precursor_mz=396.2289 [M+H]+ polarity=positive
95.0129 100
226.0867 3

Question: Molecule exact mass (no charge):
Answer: 395.2209
Question: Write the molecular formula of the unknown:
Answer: C23H29N3O3
Question: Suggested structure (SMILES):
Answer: CCN(CC)C1CCN(C(=O)C2Cc3ccccc3CN2C(=O)c2ccco2)C1
Question: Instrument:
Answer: Bruker timsTOF Pro 2
Question: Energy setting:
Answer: 60 eV
Question: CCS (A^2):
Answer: 193.2
